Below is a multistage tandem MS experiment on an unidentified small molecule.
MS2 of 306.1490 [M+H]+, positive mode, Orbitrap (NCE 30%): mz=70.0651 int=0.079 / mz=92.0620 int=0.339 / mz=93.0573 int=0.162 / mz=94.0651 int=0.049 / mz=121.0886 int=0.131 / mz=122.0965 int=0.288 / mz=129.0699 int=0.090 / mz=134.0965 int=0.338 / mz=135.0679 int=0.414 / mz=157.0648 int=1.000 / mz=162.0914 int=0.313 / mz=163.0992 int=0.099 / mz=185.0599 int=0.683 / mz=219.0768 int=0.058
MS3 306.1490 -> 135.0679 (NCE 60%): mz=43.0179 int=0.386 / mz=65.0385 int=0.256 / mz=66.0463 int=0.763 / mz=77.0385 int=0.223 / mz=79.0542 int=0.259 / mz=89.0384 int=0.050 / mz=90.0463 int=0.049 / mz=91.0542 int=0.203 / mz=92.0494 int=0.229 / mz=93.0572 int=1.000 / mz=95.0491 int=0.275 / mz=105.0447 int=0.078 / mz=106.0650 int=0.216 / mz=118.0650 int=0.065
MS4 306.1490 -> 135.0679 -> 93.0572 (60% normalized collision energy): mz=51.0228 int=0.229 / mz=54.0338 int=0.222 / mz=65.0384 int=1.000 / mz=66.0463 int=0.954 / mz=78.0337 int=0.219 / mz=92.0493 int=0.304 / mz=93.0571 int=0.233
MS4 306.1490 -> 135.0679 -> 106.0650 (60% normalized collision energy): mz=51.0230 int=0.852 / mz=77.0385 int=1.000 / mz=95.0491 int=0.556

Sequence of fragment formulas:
C20H20NO2+ -(C12H11O)-> C8H9NO+ -(C2H2O)-> C6H7N+
C20H20NO2+ -(C12H11O)-> C8H9NO+ -(CHO)-> C7H8N+
1. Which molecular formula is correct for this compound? C20H19NO2
2. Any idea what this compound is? N-ethyl-2-(1-naphthyloxy)-N-phenylacetamide
3. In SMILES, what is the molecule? CCN(C(=O)COc1cccc2ccccc12)c1ccccc1
